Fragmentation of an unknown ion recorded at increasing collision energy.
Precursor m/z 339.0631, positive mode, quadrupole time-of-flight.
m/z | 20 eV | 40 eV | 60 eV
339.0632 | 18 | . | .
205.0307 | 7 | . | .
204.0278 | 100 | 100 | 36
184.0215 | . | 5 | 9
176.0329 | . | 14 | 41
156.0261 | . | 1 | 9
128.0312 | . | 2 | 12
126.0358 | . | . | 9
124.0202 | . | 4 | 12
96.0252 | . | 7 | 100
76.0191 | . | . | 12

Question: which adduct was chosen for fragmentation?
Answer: [M+H]+
Question: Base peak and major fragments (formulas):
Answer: 176.0329 C7H5F3NO+; 128.0312 C6H4F2N+
Question: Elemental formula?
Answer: C12H13F3N2O4S
Question: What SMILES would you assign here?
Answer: O=C(NC1CCS(=O)(=O)C1)c1cccnc1OCC(F)(F)F
